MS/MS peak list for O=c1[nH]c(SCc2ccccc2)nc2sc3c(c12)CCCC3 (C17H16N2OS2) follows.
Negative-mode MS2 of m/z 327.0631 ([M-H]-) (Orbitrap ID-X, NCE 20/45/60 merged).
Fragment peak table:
strong (>30%): 327.0630 [C17H15N2OS2-]
medium (5-30%): 41.9980 [CNO-] 57.9751 205.0433 [C10H9N2OS-] 293.0745 294.0829
